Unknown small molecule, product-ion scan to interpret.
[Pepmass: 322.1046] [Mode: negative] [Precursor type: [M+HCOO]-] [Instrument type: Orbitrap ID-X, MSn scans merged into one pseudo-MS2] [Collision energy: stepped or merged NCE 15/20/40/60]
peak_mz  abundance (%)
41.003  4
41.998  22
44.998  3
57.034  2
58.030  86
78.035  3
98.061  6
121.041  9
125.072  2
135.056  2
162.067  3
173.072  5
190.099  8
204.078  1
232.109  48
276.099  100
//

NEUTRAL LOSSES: CH2O2 (formic acid from the adduct) to 276.099
FORMULA: C13H15N3O4
SMILES: CC(=O)NC1CCN(C(=O)c2ccc(C(=O)O)nc2)C1
